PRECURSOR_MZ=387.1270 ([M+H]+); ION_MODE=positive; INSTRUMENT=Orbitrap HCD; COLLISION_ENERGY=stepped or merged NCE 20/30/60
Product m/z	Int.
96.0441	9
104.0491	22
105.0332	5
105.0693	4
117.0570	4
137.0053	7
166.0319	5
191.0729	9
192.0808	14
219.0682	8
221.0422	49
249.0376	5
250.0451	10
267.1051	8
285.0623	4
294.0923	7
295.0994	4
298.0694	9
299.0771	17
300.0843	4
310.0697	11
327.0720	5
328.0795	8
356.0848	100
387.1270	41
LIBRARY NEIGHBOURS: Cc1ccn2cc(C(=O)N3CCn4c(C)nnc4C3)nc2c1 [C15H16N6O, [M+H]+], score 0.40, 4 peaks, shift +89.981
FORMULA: C22H18N4OS
NAME: Axitinib
SMILES: CNC(=O)c1ccccc1Sc1ccc2c(C=Cc3ccccn3)n[nH]c2c1
